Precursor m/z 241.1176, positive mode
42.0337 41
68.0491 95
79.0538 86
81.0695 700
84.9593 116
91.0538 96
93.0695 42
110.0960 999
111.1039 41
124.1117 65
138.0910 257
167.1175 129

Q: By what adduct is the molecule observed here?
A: [M+H]+
Q: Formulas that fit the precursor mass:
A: C12H17FN2S (+2.8 ppm), C11H16N2O4 (-2.8 ppm), C11H22ClFS (-4.8 ppm); 6 CHNOPSFCl formulas within 5 ppm
Q: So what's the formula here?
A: C11H16N2O4
Q: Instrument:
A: Orbitrap ID-X
Q: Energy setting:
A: 60% (normalized)
